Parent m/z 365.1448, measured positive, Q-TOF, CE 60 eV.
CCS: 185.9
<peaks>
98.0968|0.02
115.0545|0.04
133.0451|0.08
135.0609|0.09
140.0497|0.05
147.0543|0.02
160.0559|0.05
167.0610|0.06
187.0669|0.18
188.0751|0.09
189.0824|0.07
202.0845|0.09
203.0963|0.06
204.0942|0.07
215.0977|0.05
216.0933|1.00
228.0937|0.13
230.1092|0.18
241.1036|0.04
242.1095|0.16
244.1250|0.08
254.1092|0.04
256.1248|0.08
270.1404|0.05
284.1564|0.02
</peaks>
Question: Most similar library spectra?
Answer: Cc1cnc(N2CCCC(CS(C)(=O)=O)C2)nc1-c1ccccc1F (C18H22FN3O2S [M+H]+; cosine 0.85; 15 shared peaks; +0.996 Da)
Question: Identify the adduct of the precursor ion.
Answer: [M+H]+
Question: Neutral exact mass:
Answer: 364.1369
Question: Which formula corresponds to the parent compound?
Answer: C17H21FN4O2S
Question: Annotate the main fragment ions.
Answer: 242.1095 C14H13FN3+; 230.1092 C13H13FN3+; 228.0937 C13H11FN3+; 216.0933 C12H11FN3+; 187.0669 C11H8FN2+
Question: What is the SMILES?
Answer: Cc1cnc(N2CCC(CS(N)(=O)=O)CC2)nc1-c1ccccc1F
